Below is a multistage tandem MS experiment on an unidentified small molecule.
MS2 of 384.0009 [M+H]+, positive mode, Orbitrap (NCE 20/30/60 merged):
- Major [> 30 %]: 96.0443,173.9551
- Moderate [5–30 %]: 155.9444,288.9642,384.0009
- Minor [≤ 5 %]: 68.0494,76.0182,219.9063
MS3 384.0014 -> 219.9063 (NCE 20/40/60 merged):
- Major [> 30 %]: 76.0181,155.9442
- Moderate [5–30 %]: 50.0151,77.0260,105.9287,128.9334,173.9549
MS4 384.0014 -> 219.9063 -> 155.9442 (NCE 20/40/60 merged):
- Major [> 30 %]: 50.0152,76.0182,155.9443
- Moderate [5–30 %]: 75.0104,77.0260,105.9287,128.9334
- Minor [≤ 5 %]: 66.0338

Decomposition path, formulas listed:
C14H15BrN3O3S+ -(C9H12N2O)-> C5H3BrNO2S+ -(O2S)-> C5H3BrN+
FORMULA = C14H14BrN3O3S
SMILES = O=S(=O)(c1cncc(Br)c1)N1CCC(Oc2ccncc2)C1
